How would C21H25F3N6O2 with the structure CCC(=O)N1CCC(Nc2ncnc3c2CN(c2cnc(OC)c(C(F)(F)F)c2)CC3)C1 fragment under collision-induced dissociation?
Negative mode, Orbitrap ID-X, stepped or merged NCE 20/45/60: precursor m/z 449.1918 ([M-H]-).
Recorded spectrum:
68.995;13 72.045;18 112.985;15 120.057;3 145.064;3 158.072;6 160.088;20 172.088;8 176.020;9 187.099;2 189.114;29 245.140;52 449.190;100
